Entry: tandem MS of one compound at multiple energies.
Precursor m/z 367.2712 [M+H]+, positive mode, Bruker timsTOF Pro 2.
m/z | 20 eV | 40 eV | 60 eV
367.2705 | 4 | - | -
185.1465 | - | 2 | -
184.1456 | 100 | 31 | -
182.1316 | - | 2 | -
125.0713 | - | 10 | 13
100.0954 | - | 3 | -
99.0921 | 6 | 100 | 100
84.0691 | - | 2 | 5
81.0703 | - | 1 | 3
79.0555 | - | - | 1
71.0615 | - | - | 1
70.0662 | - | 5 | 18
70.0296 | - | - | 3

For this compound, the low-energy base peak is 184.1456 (C9H18N3O+) and the high-energy base peak is 99.0921 (C5H11N2+).
FORMULA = C19H34N4O3
NAME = 4-[(cyclopropylcarbamoyl)methyl]-N-[2-(2-methylpropyl)oxan-3-yl]piperazine-1-carboxamide
SMILES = CC(C)CC1OCCCC1NC(=O)N1CCN(CC(=O)NC2CC2)CC1
